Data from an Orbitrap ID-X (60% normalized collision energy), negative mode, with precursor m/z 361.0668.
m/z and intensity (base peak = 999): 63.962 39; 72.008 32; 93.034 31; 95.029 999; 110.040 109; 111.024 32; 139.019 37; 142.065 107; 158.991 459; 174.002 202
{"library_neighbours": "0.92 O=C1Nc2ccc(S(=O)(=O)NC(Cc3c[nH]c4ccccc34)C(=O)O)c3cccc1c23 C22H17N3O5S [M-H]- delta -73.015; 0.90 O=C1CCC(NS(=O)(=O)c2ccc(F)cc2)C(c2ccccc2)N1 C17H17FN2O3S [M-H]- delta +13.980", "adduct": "[M-H]-", "candidate_formulas": "C17H15FN2O4S (+1.2 ppm), C16H14N2O8 (-2.6 ppm), C15H17F2O6P (+2.7 ppm), C12H15F5N2O3S (+4.8 ppm); 70 CHNOPSFCl formulas within 5 ppm", "formula": "C17H15FN2O4S", "fragments": "111.024 C9H3-", "rdbe": "11", "smiles": "c1(S(=O)(=O)NC(Cc2c[nH]c3ccccc23)C(=O)O)ccc(F)cc1"}
